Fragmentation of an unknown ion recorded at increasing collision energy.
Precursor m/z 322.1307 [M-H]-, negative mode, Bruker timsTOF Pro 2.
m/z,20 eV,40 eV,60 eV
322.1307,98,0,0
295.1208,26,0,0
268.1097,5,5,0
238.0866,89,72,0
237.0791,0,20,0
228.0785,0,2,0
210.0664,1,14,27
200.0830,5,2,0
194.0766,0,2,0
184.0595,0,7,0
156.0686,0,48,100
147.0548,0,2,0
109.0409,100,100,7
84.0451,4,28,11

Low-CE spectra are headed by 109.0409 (C5H5N2O-); high-CE spectra are headed by 156.0686 (C10H8N2-).
fragments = 295.1208 C16H15N4O2-; 210.0664 C12H8N3O-; 156.0686 C10H8N2-; 109.0409 C5H5N2O-
formula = C17H17N5O2
smiles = Cc1cnn(-c2ccc(C(=O)NCc3nnc(C4CC4)o3)cc2)c1
name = N-[(5-cyclopropyl-1,3,4-oxadiazol-2-yl)methyl]-4-(4-methyl-1H-pyrazol-1-yl)benzamide
